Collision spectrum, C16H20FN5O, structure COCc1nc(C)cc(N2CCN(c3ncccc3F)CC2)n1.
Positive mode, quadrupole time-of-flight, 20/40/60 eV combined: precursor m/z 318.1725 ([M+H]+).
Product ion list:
M/Z, rel_int, Ion
318.173, 100, C16H21FN5O+
180.114, 20, C9H14N3O+
165.083, 17, C9H10FN2+
148.087, 12, C8H10N3+
139.067, 15, C7H8FN2+
107.061, 10, C6H7N2+
96.025, 11, C5H3FN+
